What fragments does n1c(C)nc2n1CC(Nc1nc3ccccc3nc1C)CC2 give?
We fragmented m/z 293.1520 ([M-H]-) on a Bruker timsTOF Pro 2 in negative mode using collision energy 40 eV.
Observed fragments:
95.0495   23% C4H5N3-
96.0573   61% C4H6N3-
131.0614   10% C8H7N2-
157.0771   61% C10H9N2-
158.0733   100% C9H8N3-
182.0719   17% C11H8N3-
198.1036   52% C12H12N3-
291.1365   34%
